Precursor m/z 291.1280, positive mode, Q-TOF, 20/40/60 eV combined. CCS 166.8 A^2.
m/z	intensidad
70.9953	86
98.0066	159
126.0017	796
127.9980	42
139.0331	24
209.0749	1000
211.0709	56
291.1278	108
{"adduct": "[M+H]+", "neutral_mass": "290.1201", "precursor_ion": "C14H19N4OS+", "fragments": "209.0749 C10H13N2OS+; 126.0017 C5H4NOS+; 98.0066 C4H4NS+", "formula": "C14H18N4OS", "rdbe": "8", "groups": "amide, pyrrolidine, pyrazole, thiazole", "smiles": "s1cnc(C)c1C(=O)N1CCCC1Cn1cc(C)cn1", "name": "4-methyl-5-{2-[(4-methyl-1H-pyrazol-1-yl)methyl]pyrrolidine-1-carbonyl}-1,3-thiazole"}
